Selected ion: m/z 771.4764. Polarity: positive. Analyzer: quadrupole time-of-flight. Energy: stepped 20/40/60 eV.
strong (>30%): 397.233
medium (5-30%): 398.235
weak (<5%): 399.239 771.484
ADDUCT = [2M+Na]+
FORMULA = C19H30N6O2
FRAGMENTS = 397.233 C19H30N6NaO2+
